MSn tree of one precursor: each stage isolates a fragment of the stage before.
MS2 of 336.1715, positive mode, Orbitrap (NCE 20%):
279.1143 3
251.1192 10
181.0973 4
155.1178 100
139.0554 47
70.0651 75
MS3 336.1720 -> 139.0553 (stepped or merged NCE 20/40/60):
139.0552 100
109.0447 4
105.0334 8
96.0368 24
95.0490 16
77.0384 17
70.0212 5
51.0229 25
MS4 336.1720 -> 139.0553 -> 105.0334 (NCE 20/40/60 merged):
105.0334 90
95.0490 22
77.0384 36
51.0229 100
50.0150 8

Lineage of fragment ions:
C17H23FN3O3+ -(C9H15N3O2)-> C8H8FO+ -(CH3F)-> C7H5O+
{"adduct": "[M+H]+", "formula": "C17H22FN3O3", "smiles": "N(Cc1ccc(OC)c(F)c1)C(=O)N1CCCC1C(=O)NC1CC1"}
